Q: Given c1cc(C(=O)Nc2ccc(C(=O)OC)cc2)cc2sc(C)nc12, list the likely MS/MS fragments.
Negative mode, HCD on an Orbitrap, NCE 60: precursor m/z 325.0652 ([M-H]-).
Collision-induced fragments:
S (30-100%): m/z 148.0222
M (5-30%): m/z 41.9980 / 266.0518 / 92.0500
W (0-5%): m/z 122.0243 / 117.0215 / 176.0349 / 118.0293
